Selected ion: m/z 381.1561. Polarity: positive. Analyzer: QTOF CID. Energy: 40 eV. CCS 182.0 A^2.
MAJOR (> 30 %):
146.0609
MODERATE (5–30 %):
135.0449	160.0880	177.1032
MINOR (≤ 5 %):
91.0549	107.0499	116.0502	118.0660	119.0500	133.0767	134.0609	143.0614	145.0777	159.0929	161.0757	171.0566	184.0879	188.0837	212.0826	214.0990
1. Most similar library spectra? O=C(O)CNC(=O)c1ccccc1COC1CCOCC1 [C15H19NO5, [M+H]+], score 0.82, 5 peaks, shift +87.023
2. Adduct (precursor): [M+H]+
3. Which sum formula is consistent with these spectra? C20H20N4O4
4. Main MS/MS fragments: 214.0990 C12H12N3O+; 184.0879 C11H10N3+; 177.1032 C10H13N2O+; 160.0880 C9H10N3+; 146.0609 C9H8NO+; 135.0449 C8H7O2+; 91.0549 C7H7+
5. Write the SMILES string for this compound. CNC(=O)c1cc(C)ccc1NCc1noc(C2COc3ccccc3O2)n1
